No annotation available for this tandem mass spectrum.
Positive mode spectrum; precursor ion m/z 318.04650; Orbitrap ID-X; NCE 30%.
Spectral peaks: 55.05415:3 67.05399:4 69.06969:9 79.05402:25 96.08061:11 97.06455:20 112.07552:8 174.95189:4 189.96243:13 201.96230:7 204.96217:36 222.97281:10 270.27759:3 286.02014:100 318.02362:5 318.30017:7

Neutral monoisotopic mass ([M+H]+): 318.04650 - 1.0073 = 317.0392 Da
Formula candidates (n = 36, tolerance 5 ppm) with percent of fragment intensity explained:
C12H15NO5S2 +0.2 ppm, 99%
C9H11ClF3N3O4 +0.6 ppm, 97%
C8H11F3N3O5P +1.2 ppm, 97%
C14H12N3O2PS +1.4 ppm, 97%
C11H13FN3O3PS -2.2 ppm, 95%
m/z 174.95189 -> C5H3O3S2+ (from C12H15NO5S2); no match within C9H11ClF3N3O4.
The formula C12H15NO5S2 best accounts for the observed fragments, at +0.2 ppm and RDBE 6.
Consistent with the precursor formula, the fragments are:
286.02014 C11H12NO4S2+, loss of methanol (CH4O)
204.96217 C6H5O4S2+, loss of C6H11NO
189.96243 C5H4NO3S2+, loss of C7H12O2
97.06455 C6H9O+, loss of C6H7NO4S2
96.08061 C6H10N+, loss of C6H6O5S2
79.05402 C6H7+, loss of C6H9NO5S2
69.06969 C5H9+, loss of C7H7NO5S2
The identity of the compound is s1ccc(S(=O)(=O)N2C3CCC2COC3)c1C(=O)OC, formula C12H15NO5S2.
